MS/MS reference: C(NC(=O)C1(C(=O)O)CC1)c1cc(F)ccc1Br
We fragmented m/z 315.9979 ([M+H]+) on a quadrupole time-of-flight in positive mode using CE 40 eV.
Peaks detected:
```text
186.956	100 C7H5BrF+
108.037	9 C7H5F+
95.013	8 C5H3O2+
113.024	7 C5H5O3+
107.028	3 C7H4F+
200.935	2
97.029	2 C5H5O2+
```
CCS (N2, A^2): 158.1
